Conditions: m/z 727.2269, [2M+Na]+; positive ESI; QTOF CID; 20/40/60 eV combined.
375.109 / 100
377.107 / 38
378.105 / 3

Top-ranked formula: C17H21ClN2O4.
